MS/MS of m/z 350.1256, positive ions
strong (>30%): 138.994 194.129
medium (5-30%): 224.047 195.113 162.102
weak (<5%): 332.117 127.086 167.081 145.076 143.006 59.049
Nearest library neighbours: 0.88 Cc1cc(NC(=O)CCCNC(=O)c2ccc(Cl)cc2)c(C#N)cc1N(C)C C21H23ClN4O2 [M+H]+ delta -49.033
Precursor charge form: [M+H]+
Which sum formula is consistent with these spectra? C17H20ClN3O3
Peak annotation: 332.117 C17H19ClN3O2+; 224.047 C11H11ClNO2+; 195.113 C10H15N2O2+; 194.129 C10H16N3O+; 167.081 C8H11N2O2+; 162.102 C9H12N3+; 138.994 C7H4ClO+; 127.086 C6H11N2O+
What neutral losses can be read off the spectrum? H2O (water) to 332.117
SMILES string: COCCn1cc(C2OCCC2NC(=O)c2ccc(Cl)cc2)cn1
MS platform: Orbitrap ID-X
Collision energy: NCE 30%
